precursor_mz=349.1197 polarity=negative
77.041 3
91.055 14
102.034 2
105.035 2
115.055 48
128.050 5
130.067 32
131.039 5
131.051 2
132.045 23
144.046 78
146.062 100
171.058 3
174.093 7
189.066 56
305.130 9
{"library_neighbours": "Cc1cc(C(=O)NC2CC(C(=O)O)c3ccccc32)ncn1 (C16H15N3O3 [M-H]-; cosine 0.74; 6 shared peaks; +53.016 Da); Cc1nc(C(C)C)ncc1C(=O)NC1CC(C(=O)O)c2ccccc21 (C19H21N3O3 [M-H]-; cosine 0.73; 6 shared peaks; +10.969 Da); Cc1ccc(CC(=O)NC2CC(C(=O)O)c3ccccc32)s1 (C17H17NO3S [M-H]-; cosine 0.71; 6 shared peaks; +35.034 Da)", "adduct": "[M-H]-", "candidate_formulas": "C20H18N2O4 (+0.9 ppm), C9H19F4N6O2P (+7.6 ppm), C16H14N8O2 (+8.6 ppm); 88 CHNOPSFCl formulas within 10 ppm", "formula": "C20H18N2O4", "fragments": "189.066 C10H9N2O2-, 146.062 C9H8NO-, 144.046 C9H6NO-", "smiles": "O=C(CN1Cc2ccccc2C1=O)NC1CC(C(=O)O)c2ccccc21", "instrument": "Bruker timsTOF Pro 2", "collision_energy": "40 eV", "ccs": "180.9"}
